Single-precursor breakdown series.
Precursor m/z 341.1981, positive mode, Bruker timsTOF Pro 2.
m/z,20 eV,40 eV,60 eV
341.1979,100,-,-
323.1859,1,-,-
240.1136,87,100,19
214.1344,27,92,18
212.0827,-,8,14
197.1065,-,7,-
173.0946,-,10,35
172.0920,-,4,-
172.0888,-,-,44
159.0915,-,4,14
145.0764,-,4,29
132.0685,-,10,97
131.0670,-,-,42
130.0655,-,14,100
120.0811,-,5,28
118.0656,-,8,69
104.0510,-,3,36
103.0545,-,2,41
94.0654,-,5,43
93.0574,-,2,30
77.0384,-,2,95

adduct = [M+H]+
formula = C19H24N4O2
smiles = Cc1c(C2CC2)nn(-c2ccccc2)c1NC(=O)NCC1(O)CCC1
